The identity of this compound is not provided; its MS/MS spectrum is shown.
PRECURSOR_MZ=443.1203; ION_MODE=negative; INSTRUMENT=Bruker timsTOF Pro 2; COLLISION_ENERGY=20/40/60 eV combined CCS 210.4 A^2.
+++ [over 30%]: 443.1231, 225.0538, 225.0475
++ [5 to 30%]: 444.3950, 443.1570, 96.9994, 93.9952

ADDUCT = [M-H]-
FORMULA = C21H24N4O3S2
SMILES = CS(=O)(=O)N1CCC(CNC(=O)c2cn(-c3ccccc3)nc2-c2cccs2)CC1
